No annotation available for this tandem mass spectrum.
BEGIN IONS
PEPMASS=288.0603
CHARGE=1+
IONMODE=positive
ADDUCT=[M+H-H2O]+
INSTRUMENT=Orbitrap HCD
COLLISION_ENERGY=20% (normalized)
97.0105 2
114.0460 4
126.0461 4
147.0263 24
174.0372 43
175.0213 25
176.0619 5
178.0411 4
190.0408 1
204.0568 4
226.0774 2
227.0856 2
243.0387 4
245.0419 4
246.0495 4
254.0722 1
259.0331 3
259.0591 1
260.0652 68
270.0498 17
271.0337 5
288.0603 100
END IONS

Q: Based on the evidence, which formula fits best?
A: C14H12FN3O2S
Q: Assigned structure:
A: OC(CNc1ncc(F)cn1)(c1ccoc1)c1cccs1
